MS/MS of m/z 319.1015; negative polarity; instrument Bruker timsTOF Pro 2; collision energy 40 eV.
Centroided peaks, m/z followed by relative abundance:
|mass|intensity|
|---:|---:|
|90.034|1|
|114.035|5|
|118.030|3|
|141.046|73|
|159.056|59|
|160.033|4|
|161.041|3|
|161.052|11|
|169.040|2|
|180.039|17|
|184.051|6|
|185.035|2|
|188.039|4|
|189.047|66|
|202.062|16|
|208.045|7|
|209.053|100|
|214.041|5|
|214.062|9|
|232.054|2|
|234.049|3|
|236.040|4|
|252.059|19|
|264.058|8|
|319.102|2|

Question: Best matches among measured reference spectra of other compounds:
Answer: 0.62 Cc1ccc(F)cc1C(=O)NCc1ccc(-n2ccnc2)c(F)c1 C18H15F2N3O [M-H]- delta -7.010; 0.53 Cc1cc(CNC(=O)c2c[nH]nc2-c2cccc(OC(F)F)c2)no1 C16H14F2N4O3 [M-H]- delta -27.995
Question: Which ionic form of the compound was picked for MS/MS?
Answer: [M-H]-
Question: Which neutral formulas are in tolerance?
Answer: C15H14F2N4O2 (+0.9 ppm), C10H12N10O3 (-1.9 ppm), C18H16N4S (-2.5 ppm), C12H20F4O3S (+5.8 ppm), C8H19F2N4O5P (+8.3 ppm); 62 CHNOPSFCl formulas within 10 ppm
Question: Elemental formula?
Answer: C15H14F2N4O2
Question: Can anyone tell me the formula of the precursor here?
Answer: C15H13F2N4O2-
Question: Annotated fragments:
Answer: 264.058 C12H8F2N3O2-; 252.059 C11H8F2N3O2-; 214.062 C11H8N3O2-; 202.062 C10H8N3O2-; 189.047 C10H6FN2O-; 161.052 C9H6FN2-; 159.056 C9H7N2O-; 141.046 C9H5N2-
Question: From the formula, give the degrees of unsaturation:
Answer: 10
Question: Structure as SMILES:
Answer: c1(-c2cccc(OC(F)F)c2)n[nH]cc1C(=O)NCC(C)C#N
